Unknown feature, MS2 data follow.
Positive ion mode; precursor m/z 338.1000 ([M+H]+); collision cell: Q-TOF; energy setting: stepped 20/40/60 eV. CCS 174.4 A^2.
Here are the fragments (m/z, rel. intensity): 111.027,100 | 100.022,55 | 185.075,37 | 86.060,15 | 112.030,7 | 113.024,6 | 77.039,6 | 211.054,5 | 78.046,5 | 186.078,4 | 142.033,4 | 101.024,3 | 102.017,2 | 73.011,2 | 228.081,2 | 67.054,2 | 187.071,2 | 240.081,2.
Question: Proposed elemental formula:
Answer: C15H19N3O2S2
Question: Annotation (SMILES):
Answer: Cc1csc(C2COCCN2C(=O)NCc2ccc(C)s2)n1
Question: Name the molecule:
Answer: 3-(4-methyl-1,3-thiazol-2-yl)-N-[(5-methylthiophen-2-yl)methyl]morpholine-4-carboxamide
